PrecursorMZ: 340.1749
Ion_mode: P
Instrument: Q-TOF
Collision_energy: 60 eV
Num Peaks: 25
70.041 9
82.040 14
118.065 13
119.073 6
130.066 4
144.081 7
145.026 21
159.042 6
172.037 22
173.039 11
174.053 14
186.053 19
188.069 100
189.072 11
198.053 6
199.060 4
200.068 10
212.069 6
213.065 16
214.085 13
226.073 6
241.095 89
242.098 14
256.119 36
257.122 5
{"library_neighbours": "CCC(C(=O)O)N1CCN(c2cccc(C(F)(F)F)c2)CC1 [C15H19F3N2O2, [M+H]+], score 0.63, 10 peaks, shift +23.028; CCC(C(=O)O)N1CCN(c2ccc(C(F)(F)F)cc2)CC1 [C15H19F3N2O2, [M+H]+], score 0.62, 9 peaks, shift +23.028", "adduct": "[M+H]+", "neutral_mass": "339.1671", "formula": "C16H20F3N5", "groups": "tertiary amine; aniline nitrogen; benzene ring; piperazine; trifluoromethyl", "smiles": "CC1CN(c2ccc(C(F)(F)F)cc2)CC(C)N1Cc1nc[nH]n1"}
